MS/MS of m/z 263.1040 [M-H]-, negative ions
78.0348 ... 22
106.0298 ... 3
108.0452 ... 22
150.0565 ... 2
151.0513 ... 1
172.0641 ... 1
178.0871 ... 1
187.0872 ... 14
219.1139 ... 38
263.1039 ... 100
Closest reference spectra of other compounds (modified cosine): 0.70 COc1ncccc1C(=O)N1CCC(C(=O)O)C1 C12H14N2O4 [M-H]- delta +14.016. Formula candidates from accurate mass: C13H22ClFS (-0.8 ppm), C13H16N2O4 (+1.0 ppm), C11H18F2N2OS (+1.8 ppm), C16H15F3 (-5.0 ppm), C11H13FN6O (-8.4 ppm); 17 CHNOPSFCl formulas within 10 ppm. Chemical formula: C13H16N2O4. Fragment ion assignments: 219.1139 C12H15N2O2-; 108.0452 C6H6NO-; 78.0348 C5H4N-. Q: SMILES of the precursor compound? COc1ncccc1C(=O)NC(C)(C(=O)O)C1CC1. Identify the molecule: 2-cyclopropyl-2-[(2-methoxypyridin-3-yl)formamido]propanoic acid. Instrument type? Bruker timsTOF Pro 2. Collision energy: 20 eV. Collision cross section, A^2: 165.9.
